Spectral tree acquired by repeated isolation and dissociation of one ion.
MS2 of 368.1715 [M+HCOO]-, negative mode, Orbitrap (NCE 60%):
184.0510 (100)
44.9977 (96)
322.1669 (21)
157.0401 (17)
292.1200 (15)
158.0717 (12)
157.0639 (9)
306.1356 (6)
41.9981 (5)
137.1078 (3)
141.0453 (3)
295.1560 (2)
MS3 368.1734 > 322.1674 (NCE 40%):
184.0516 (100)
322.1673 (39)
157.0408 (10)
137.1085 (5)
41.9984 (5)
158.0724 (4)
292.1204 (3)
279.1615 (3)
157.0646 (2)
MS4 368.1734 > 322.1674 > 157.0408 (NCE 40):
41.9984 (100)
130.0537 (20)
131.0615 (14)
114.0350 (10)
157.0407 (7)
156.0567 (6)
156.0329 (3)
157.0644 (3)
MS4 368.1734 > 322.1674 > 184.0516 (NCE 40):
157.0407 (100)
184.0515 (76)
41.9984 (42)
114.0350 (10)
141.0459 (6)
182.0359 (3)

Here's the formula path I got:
C19H22N5O3- -(CH2O2)-> C18H20N5O- -(C8H14N2)-> C10H6N3O-
{"formula": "C18H21N5O", "smiles": "Cn1cc(C(=O)Nc2cccc(-c3cn[nH]c3)c2)c(C(C)(C)C)n1"}
